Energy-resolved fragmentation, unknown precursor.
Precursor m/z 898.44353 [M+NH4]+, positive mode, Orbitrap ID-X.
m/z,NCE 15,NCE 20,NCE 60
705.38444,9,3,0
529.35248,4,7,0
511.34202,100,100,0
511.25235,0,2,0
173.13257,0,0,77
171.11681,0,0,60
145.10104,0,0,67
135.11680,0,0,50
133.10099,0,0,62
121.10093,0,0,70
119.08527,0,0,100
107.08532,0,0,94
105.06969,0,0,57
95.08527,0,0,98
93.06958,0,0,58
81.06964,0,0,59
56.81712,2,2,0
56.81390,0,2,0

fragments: 511.34202 C32H47O5+
formula: C44H64O18
class: Lipids and lipid-like molecules > Prenol lipids > Terpene glycosides
np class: Terpenoids > Triterpenoids > Oleanane triterpenoids
name: 22-Acetoxyglycyrrhizin
smiles: CC(=O)OC1CC(C)(C(=O)O)CC2C3=CC(=O)C4C5(C)CCC(OC6OC(C(=O)O)C(O)C(O)C6OC6OC(C(=O)O)C(O)C(O)C6O)C(C)(C)C5CCC4(C)C3(C)CCC12C
main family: Fabaceae
